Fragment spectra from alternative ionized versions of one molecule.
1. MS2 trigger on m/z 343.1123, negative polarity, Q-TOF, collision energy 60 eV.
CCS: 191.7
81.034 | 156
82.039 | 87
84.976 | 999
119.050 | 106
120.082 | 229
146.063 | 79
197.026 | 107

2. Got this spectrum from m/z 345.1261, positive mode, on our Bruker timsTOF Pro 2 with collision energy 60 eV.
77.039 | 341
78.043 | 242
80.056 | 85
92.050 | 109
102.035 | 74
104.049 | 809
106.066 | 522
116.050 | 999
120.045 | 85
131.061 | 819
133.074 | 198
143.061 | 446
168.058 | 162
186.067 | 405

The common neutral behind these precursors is 344.1196 from 343.1123 as [M-H]-; 344.1188 from 345.1261 as [M+H]+.
1. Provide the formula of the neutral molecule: C18H20N2O3S
2. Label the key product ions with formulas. from the [M-H]- precursor, 120.082 C8H10N-, 119.050 C8H7O-, 84.976 C3HOS-, 81.034 C5H5O-
3. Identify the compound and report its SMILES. C1(C(=O)Nc2ccc(C)cc2C)CSCN1C(=O)c1occc1C
